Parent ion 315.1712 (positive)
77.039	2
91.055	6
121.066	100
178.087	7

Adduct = [M+H]+
Neutral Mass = 314.1630
Formula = C18H22N2O3
Fragments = 178.087 C10H12NO2+; 121.066 C8H9O+; 91.055 C7H7+
Smiles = COc1ccc(CNC(=O)N(C)Cc2cccc(OC)c2)cc1
Instrument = Bruker timsTOF Pro 2
Collision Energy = 40 eV
Ccs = 175.9
